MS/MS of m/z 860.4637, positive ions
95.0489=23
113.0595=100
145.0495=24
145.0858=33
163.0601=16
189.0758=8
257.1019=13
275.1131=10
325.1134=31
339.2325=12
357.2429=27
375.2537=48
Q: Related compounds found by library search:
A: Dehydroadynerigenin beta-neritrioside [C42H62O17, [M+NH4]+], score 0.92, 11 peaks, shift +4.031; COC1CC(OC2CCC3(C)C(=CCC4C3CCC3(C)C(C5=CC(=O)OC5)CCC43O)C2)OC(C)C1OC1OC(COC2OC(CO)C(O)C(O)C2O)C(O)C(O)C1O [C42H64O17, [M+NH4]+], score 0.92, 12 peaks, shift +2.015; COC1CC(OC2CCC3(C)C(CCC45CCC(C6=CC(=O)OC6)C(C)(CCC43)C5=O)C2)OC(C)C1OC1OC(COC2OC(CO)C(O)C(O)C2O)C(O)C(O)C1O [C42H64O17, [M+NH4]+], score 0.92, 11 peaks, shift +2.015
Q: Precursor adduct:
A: [M+NH4]+
Q: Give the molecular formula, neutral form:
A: C42H66O17
Q: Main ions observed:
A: 375.2537 C23H35O4+, 145.0858 C7H13O3+, 113.0595 C6H9O2+
Q: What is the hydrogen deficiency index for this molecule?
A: 10
Q: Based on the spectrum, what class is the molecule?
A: Steroids and steroid derivatives / Steroid lactones
Q: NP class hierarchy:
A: Terpenoids > Steroids
Q: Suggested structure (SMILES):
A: OC1C(OC2C(C)OC(OC3CCC4(C)C(CCC5C4CCC4(C)C(C6=CC(=O)OC6)CCC54O)C3)CC2OC)OC(COC2OC(CO)C(O)C(O)C2O)C(O)C1O
Q: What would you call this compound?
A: Echujin
Q: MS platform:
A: Orbitrap ID-X
Q: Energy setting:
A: NCE 20%
